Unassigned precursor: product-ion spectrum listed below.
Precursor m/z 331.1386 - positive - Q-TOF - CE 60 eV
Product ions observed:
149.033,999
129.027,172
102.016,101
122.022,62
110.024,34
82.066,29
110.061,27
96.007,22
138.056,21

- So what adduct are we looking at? [M+H]+
- MolecularFormula: C14H17F3N4O2
- Putative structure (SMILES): C1(NC(=O)C2(C(=O)NCc3nc(C(F)(F)F)c[nH]3)CCC2)CC1
